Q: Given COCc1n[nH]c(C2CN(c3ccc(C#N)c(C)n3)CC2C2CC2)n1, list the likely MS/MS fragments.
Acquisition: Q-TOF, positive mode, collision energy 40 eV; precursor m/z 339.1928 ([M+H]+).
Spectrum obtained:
134.0715	0.20 C7H8N3+
146.0716	0.67 C8H8N3+
162.1033	0.48 C9H12N3+
184.0876	0.82 C11H10N3+
196.0875	0.21 C12H10N3+
224.1192	0.22 C14H14N3+
226.1349	1.00 C14H16N3+
253.1454	0.37 C15H17N4+
CCS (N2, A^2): 190.2
